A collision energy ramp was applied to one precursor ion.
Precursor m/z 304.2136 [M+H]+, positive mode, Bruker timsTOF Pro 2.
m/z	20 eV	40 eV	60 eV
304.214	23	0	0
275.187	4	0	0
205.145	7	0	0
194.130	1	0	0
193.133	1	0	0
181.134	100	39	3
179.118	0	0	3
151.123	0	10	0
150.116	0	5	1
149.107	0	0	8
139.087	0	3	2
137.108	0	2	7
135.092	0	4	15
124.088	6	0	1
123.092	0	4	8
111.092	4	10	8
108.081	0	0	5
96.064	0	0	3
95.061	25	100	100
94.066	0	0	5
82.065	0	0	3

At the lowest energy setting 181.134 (C10H17N2O+) is the base peak; at the highest, 95.061 (C5H7N2+) is.
Fragment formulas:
181.134 C10H17N2O+; 151.123 C9H15N2+; 135.092 C8H11N2+; 95.061 C5H7N2+
State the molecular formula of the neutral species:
C16H25N5O
Elucidated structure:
Cc1nn(C)c(C)c1C1OCCC1CNCc1cnn(C)c1
